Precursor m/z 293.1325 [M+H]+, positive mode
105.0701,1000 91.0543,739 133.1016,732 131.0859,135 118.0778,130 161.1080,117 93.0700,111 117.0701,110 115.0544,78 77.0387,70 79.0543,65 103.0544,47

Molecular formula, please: C15H20N2O2S
Fragmentation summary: 133.1016 C10H13+, 131.0859 C10H11+, 118.0778 C9H10+, 117.0701 C9H9+, 115.0544 C9H7+
Can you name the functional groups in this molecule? benzene ring; pyrazole
What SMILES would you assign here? Cc1cc(C)n(S(=O)(=O)c2ccc(C(C)(C)C)cc2)n1
Instrument: Bruker timsTOF Pro 2
CE: 40 eV
Collision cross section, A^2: 168.7
